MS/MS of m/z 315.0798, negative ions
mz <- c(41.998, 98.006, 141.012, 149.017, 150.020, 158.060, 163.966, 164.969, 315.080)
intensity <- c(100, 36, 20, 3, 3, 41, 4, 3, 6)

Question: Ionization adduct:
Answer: [M-H]-
Question: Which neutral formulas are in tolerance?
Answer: C12H20F3O2PS (-0.9 ppm), C18H17ClO3 (+1.4 ppm), C16H16N2O3S (-3.4 ppm), C10H21ClN2O5S (+3.5 ppm); 32 CHNOPSFCl formulas within 5 ppm
Question: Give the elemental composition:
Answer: C16H16N2O3S
Question: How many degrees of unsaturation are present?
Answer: 10
Question: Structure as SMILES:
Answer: COC(CNC(=O)Nc1cccs1)c1cc2ccccc2o1
Question: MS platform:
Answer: Orbitrap ID-X
Question: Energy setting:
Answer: 20% (normalized)
